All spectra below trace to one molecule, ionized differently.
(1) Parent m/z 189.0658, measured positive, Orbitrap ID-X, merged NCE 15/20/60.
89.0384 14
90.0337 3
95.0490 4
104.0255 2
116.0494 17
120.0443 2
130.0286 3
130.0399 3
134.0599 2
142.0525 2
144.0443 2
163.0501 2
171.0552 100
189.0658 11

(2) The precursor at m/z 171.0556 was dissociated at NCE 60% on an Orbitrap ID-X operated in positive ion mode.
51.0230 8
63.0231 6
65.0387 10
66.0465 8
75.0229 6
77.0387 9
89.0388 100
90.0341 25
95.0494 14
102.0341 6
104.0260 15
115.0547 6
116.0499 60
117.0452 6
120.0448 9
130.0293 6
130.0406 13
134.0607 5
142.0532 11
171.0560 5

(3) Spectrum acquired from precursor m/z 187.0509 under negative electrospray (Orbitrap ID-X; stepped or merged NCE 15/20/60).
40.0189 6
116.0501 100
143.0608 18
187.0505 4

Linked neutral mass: 188.0585 from 189.0658 as [M+H]+; 188.0589 from 171.0556 as [M+H-H2O]+; 188.0582 from 187.0509 as [M-H]-
1. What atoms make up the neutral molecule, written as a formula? C10H8N2O2
2. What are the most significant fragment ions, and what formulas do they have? from the [M-H]- precursor, 143.0608 C9H7N2-
3. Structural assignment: O=C(O)c1ccccc1-n1cccn1
4. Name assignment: 2-(1H-pyrazol-1-yl)benzoic acid
